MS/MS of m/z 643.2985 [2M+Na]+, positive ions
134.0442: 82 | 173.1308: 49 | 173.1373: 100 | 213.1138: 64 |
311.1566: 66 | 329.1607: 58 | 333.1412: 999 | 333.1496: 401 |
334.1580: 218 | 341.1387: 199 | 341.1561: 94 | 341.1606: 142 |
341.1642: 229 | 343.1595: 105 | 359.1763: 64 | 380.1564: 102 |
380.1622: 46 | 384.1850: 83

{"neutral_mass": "310.1542", "formula": "C16H18N6O", "fragments": "333.1412 C16H18N6NaO+", "groups": "amide, aniline nitrogen, benzene ring, pyridine", "smiles": "c1cccc(NCCC)c1NC(=O)c1cnc2c(c1)nnn2C", "instrument": "Bruker timsTOF Pro 2", "collision_energy": "20/40/60 eV combined", "ccs": "255.4"}
